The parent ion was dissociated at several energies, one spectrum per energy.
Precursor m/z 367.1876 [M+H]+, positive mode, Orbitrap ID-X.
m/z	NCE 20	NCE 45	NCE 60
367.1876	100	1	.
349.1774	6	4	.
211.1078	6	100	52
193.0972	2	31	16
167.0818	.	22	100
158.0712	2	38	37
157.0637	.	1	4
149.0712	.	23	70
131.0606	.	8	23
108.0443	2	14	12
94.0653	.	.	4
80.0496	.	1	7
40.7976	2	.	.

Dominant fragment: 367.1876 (C19H23N6O2+) at low energy, 167.0818 (C8H11N2O2+) at high energy.
{"fragments": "193.0972 C10H13N2O2+; 167.0818 C8H11N2O2+; 158.0712 C9H8N3+; 149.0712 C8H9N2O+; 131.0606 C8H7N2+; 108.0443 C6H6NO+", "formula": "C19H22N6O2", "smiles": "CC1Cc2c(C(=O)NCc3cccnc3-n3ccnc3)nn(C)c2C(C)O1"}
